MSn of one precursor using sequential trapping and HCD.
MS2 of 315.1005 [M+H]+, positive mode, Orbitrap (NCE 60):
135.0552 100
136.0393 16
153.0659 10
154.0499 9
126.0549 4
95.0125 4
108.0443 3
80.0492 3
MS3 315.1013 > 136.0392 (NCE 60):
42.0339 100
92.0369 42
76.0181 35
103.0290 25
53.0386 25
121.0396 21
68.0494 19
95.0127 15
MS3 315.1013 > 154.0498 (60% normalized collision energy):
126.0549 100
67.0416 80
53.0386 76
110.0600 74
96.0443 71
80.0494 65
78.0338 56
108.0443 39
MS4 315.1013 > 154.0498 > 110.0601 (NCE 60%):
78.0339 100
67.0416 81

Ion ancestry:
C13H19N2O5S+ -(C6H13NO3S)-> C7H6NO2+
Which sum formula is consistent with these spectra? C13H18N2O5S
Structure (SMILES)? Cn1cc(C(=O)NS(=O)(=O)CC2CCCCO2)ccc1=O
